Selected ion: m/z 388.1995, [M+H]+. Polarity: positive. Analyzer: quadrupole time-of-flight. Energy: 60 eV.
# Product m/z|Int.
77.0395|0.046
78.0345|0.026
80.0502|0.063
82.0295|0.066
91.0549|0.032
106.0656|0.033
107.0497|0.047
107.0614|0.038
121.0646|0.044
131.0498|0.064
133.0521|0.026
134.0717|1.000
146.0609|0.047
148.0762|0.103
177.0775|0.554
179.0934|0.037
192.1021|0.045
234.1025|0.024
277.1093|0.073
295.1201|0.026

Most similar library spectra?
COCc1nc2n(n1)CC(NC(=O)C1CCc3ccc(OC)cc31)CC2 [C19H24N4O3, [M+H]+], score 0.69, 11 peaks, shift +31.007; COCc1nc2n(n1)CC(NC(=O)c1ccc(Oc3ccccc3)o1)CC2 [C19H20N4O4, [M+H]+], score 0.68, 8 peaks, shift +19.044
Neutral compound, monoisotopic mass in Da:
387.1907
Provide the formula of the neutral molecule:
C19H25N5O4
Give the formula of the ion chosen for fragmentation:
C19H26N5O4+
Rings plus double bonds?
10
Moieties:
phenol; methoxy; urea; benzene ring; morpholine
Deduced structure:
n12nc(COC)nc1CCC(NC(=O)N1CCOC(c3cccc(O)c3)C1)C2
